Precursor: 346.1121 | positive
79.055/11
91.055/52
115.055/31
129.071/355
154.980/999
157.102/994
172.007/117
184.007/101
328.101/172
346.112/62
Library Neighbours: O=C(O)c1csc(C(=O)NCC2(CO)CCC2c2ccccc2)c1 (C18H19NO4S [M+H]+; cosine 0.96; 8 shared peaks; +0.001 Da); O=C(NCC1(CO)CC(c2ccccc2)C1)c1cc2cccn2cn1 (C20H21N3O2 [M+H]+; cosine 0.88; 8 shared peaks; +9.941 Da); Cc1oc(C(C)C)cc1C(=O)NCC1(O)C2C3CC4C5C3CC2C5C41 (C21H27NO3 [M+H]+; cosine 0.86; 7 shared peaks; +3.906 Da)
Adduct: [M+H]+
Formula: C18H19NO4S
Smiles: O=C(NCC1(CO)CCC1c1ccccc1)c1csc(C(=O)O)c1
Instrument: Bruker timsTOF Pro 2
Collision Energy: 20 eV
Ccs: 183.8
